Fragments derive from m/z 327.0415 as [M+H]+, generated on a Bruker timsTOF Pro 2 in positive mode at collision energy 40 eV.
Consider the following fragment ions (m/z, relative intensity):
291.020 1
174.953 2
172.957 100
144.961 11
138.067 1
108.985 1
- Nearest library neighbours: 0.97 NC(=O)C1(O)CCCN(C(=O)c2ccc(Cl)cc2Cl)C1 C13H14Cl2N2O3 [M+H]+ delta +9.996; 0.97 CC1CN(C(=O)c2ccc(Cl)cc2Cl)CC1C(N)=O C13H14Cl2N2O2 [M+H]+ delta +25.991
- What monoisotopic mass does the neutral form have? 326.0337
- What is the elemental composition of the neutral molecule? C13H12Cl2N4O2
- Fragment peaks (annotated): 172.957 C7H3Cl2O+; 144.961 C6H3Cl2+
- Double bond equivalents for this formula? 9
- Substructure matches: amide; benzene ring; aryl chloride
- Molecular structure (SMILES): O=C(NC1CCOC1c1ncn[nH]1)c1ccc(Cl)cc1Cl
- Which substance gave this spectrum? 2,4-dichloro-N-[(2R,3S)-2-(1H-1,2,4-triazol-5-yl)oxolan-3-yl]benzamide
